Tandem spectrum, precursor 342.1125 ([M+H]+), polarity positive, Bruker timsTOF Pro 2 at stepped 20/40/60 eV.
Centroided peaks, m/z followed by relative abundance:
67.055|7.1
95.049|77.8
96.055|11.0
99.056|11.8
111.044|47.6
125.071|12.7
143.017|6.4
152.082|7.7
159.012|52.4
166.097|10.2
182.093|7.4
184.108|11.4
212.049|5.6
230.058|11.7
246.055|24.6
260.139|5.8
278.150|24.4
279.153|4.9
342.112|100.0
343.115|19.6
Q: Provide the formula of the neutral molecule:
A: C14H19N3O5S
Q: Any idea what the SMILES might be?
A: CCc1nnc(C2CN(S(=O)(=O)c3cc(C)oc3C)CCO2)o1
